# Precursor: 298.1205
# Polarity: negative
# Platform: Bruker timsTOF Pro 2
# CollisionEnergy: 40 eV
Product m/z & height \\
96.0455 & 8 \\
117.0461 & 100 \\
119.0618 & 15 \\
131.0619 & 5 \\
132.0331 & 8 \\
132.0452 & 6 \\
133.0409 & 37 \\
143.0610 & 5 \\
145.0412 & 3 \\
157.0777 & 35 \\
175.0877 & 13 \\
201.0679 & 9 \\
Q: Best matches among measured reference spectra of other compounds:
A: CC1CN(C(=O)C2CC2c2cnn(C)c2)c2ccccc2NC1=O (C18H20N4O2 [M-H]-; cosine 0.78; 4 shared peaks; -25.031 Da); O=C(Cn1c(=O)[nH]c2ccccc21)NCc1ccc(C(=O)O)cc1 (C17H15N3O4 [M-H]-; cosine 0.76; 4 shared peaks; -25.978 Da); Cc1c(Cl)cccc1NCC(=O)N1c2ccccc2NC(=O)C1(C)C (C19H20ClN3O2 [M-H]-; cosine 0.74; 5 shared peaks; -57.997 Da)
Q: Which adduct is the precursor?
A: [M-H]-
Q: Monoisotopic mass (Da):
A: 299.1270
Q: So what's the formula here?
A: C16H17N3O3
Q: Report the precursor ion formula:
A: C16H16N3O3-
Q: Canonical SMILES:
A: Cc1noc(C)c1C(=O)N1CC(C)C(=O)Nc2ccccc21
